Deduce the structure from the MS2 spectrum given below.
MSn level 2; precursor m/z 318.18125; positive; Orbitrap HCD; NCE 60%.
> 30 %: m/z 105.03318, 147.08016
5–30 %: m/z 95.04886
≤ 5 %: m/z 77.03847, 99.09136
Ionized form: [M+H]+. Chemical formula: C17H23N3O3. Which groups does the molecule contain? amide; tertiary amine; benzene ring; piperazine. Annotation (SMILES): C1(C(=O)N2CCN(CC(N)=O)CC2)(c2ccccc2)CCCO1. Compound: 2-[4-(2-phenyloxolane-2-carbonyl)piperazin-1-yl]acetamide.
